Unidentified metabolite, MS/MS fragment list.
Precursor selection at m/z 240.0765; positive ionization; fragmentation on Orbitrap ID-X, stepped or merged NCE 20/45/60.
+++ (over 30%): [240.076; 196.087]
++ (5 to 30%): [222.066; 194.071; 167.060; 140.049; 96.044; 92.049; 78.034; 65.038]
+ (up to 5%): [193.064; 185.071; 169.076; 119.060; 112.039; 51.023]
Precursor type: [M+H]+
Give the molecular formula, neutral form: C13H9N3O2
Putative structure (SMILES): O=C(O)c1cccnc1-n1cnc2ccccc21
